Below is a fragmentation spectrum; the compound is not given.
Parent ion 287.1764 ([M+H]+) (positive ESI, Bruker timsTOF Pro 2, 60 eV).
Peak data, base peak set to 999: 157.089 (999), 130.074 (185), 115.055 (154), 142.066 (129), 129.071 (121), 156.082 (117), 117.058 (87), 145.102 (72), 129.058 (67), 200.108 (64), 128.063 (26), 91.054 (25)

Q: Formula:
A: C17H22N2O2
Q: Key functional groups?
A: amide, alcohol, benzene ring, indole
Q: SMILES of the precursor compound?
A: C=CC(CO)NC(=O)c1cc2cc(C(C)(C)C)ccc2[nH]1
